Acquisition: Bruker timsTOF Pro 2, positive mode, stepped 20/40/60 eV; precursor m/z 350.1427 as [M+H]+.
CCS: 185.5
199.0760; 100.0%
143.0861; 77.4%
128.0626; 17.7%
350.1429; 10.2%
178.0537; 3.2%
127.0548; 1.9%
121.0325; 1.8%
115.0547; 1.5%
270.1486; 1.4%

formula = C18H23NO4S
smiles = C(C)(CS(C)(=O)=O)N(C)C(=O)c1ccc(-c2ccc(CC)cc2)o1
name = 5-(4-ethylphenyl)-N-(1-methanesulfonylpropan-2-yl)-N-methylfuran-2-carboxamide
